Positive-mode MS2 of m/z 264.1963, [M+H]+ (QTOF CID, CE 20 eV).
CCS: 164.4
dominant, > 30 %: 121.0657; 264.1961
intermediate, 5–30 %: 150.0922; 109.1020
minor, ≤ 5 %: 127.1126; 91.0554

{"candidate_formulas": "C9H25N7S (-0.7 ppm), C16H25NO2 (+1.9 ppm), C13H26FNO3 (-2.5 ppm), C11H26ClN5 (+5.1 ppm), C9H22FN7O (+7.7 ppm)", "formula": "C16H25NO2", "precursor_ion": "C16H26NO2+", "fragments": "150.0922 C9H12NO+; 127.1126 C8H15O+; 121.0657 C8H9O+; 109.1020 C8H13+", "smiles": "COc1cccc(CNCC2CCOC2C(C)C)c1"}
